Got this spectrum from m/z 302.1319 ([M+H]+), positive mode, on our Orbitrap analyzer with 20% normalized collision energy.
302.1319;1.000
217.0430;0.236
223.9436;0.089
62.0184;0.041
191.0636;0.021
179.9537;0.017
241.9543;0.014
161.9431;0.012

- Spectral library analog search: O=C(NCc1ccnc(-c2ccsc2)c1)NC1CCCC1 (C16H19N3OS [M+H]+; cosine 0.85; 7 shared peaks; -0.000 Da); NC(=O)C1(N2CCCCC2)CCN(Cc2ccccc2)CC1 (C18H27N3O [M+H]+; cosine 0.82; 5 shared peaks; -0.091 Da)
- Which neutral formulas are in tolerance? C16H19N3OS (-0.9 ppm), C8H23N5O3S2 (+1.3 ppm), C12H22ClF2NO3 (-3.3 ppm); 15 CHNOPSFCl formulas within 5 ppm
- Molecular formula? C16H19N3OS
- Identify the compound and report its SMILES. O=C(NCc1cncc(-c2cccs2)c1)NC1CCCC1
